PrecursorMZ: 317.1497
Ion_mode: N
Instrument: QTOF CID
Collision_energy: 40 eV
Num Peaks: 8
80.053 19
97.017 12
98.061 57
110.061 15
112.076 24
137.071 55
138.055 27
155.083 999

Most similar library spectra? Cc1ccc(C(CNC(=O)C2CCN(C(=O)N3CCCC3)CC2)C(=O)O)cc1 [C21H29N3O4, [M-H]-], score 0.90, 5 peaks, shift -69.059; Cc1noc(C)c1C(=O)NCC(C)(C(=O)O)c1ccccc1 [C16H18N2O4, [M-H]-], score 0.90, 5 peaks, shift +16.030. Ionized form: [M-H]-. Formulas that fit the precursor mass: C12H23ClN6O2 (-0.4 ppm), C10H19FN8O3 (+1.8 ppm), C17H22N2O4 (-3.1 ppm), C10H22N8O2S (-5.2 ppm), C13H26N4OS2 (+6.8 ppm); 34 CHNOPSFCl formulas within 10 ppm. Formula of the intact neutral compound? C17H22N2O4. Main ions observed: 155.083 C7H11N2O2-; 137.071 C7H9N2O-; 98.061 C5H8NO-. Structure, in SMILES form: O=C(NCC(C)(C(=O)O)c1ccccc1)C1CCN(C)C(=O)C1.
